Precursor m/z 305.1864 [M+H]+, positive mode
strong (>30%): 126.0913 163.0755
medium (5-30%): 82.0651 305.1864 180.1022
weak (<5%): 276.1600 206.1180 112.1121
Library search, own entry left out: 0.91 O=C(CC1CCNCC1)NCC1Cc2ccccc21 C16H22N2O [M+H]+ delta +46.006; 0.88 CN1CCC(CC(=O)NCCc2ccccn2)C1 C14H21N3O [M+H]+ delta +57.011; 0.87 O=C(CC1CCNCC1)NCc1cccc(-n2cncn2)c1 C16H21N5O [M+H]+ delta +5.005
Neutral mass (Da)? 304.1787
Formula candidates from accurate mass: C17H24N2O3 (+1.4 ppm), C15H29O4P (-4.0 ppm), C12H25ClN6O (+4.2 ppm); 8 CHNOPSFCl formulas within 5 ppm
Which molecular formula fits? C17H24N2O3
Predicted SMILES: O=C(CCC1CCNC1)NCCc1ccc2c(c1)OCCO2
Which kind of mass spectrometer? Orbitrap ID-X
CE: NCE 30
